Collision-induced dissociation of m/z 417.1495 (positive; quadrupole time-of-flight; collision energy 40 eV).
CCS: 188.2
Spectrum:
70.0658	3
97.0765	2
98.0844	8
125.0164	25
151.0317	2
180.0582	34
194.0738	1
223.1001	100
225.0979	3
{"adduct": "[M+H]+", "neutral_mass": "416.1415", "precursor_ion": "C21H23ClFN4O2+", "fragments": "223.1001 C12H16ClN2+; 98.0844 C5H10N2+; 70.0658 C4H8N+", "formula": "C21H22ClFN4O2", "rdbe": "12", "groups": "tertiary amine, benzene ring, piperazine, aryl fluoride, aryl chloride", "smiles": "Fc1ccc(OCc2noc(CN3CCN(Cc4cccc(Cl)c4)CC3)n2)cc1"}
